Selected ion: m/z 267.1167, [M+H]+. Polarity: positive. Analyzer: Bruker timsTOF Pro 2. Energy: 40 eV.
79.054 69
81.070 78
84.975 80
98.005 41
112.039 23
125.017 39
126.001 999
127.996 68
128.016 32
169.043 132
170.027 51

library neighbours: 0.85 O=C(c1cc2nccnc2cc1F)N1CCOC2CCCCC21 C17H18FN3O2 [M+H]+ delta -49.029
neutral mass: 266.1089
candidate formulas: C13H18N2O2S (+2.0 ppm), C9H18N2O7 (-7.4 ppm), C5H14F4N6O2 (-7.6 ppm); 20 CHNOPSFCl formulas within 10 ppm
formula: C13H18N2O2S
fragments: 169.043 C7H9N2OS+; 126.001 C5H4NOS+; 81.070 C6H9+
smiles: Cc1nscc1C(=O)N1CCOCC12CCCC2
